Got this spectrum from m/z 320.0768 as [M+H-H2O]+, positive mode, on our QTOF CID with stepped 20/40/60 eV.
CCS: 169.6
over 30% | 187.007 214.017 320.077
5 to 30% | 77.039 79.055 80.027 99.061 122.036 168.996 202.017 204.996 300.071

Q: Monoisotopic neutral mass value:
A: 337.0796
Q: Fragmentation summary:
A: 300.071 C13H15FNO4S+, 214.017 C8H8NO4S+, 202.017 C7H8NO4S+, 187.007 C7H7O4S+, 168.996 C7H5O3S+, 122.036 C7H6O2+, 99.061 C6H8F+, 77.039 C6H5+
Q: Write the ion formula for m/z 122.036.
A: C7H6O2+
Q: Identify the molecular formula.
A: C13H17F2NO5S
Q: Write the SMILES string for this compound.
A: o1c(C)c(C(=O)O)c(S(=O)(=O)NCC2CCCC2(F)F)c1C
